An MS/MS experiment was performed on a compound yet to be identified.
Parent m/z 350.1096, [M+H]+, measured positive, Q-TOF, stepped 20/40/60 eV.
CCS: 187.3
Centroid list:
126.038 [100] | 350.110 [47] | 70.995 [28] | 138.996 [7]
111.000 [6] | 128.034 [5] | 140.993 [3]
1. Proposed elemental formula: C17H20ClN3OS
2. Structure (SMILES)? CCc1nc(CN2CCN(C(=O)c3cccc(Cl)c3)CC2)cs1
